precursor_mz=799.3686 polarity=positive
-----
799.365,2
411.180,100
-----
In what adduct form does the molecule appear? [2M+Na]+
Which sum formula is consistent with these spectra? C23H24N4O2
MS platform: Bruker timsTOF Pro 2
Energy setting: 20/40/60 eV combined
CCS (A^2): 276.6
